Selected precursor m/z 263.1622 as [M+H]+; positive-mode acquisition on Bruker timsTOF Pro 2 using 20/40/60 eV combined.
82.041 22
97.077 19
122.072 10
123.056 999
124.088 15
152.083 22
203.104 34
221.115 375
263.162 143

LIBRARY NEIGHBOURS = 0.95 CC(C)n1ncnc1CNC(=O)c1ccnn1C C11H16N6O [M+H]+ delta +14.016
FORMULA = C12H18N6O
FRAGMENTS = 221.115 C9H13N6O+; 203.104 C9H11N6+; 123.056 C6H7N2O+
RDBE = 7
NAME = 1,3-dimethyl-N-{[4-(propan-2-yl)-4H-1,2,4-triazol-3-yl]methyl}-1H-pyrazole-5-carboxamide
SMILES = Cc1cc(C(=O)NCc2nncn2C(C)C)n(C)n1
